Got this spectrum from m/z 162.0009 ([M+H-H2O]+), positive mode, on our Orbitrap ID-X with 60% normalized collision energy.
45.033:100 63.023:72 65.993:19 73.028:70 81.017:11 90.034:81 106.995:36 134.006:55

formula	C8H5NO2S
fragments	134.006 C7H4NS+
smiles	O=C(O)c1csc2cccnc12
